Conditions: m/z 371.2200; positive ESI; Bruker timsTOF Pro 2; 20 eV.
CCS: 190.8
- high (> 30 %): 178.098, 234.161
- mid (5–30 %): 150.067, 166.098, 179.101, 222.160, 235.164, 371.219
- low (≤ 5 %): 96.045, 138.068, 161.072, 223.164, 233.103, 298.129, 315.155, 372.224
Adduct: [M+H]+
Formula: C19H26N6O2
Smiles: Cc1cnc(C(=O)NCC2CC(=O)N(C(C)(C)C)C2c2cnn(C)c2)cn1
